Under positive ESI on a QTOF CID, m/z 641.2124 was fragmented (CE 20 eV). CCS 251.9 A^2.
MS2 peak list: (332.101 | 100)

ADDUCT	[2M+Na]+
NEUTRAL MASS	309.1113
FORMULA	C17H15N3O3
